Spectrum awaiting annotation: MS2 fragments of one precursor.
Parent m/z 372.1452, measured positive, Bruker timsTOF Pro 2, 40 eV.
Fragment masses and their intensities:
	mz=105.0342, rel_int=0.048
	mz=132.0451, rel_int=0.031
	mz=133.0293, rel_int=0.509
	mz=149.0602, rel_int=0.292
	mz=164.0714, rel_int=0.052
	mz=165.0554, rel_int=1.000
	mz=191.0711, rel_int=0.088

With [M+H]+ as the ion type, we get M = 372.1452 - 1.0073 = 371.1379.
We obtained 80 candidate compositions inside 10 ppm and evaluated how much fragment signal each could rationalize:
C17H22FNO7 -0.3 ppm, 100%
C13H21N7O4S +0.9 ppm, 100%
C20H21NO6 +2.8 ppm, 100%
Rather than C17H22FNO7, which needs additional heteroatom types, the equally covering C20H21NO6 is selected (+2.8 ppm, RDBE 11).
The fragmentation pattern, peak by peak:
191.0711 C11H11O3+, loss of C9H11NO3
165.0554 C9H9O3+, loss of C11H13NO3
164.0714 C9H10NO2+, loss of C11H12O4
149.0602 C9H9O2+, loss of C11H13NO4
133.0293 C8H5O2+, loss of C12H17NO4
132.0451 C8H6NO+, loss of C12H16O5
105.0342 C7H5O+, loss of C13H17NO5; benzoyl
Answer: 5-{[3-(2,3-dihydro-1,4-benzodioxin-6-yl)propanamido]methyl}-2-methoxybenzoic acid; C20H21NO6; COc1ccc(CNC(=O)CCc2ccc3c(c2)OCCO3)cc1C(=O)O
